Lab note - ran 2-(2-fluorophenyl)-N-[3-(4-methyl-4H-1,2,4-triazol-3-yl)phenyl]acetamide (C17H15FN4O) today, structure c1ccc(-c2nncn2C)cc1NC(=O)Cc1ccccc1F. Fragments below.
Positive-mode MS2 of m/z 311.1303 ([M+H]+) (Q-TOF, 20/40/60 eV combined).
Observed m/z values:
- S [>30%]: 311.1310 [C17H16FN4O+]
- M [5-30%]: 109.0453 [C7H6F+] 146.0719 147.0796 173.0828 174.0906 175.0981 [C9H11N4+] 176.0901
